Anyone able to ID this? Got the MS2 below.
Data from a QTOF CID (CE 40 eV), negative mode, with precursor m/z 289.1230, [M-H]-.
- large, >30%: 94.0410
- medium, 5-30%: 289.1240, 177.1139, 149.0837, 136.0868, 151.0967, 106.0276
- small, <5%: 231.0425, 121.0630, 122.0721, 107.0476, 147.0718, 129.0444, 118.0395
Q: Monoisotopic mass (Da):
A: 290.1298
Q: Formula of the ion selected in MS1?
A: C15H18ClN4-
Q: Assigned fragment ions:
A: 231.0425 C11H8ClN4-; 177.1139 C9H13N4-; 151.0967 C7H11N4-; 149.0837 C7H9N4-; 136.0868 C7H10N3-; 121.0630 C6H7N3-; 106.0276 C4H2N4-; 94.0410 C4H4N3-
Q: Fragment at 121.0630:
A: C6H7N3-
Q: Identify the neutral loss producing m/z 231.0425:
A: C4H10
Q: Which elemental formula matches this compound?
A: C15H19ClN4
Q: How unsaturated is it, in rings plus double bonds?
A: 8
Q: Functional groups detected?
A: tertiary amine; benzene ring; piperidine; aryl chloride
Q: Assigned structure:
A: CC(c1ccc(Cl)cc1)N1CCCC(c2nnc[nH]2)C1
